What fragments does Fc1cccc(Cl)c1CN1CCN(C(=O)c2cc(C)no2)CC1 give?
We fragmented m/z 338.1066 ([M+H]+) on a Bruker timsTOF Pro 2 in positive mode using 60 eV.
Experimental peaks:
143.0064;100 C7H5ClF+ | 107.0301;14 C7H4F+ | 108.0376;9 C7H5F+ | 116.9911;5 | 83.0306;3
Ion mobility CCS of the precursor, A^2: 178.7
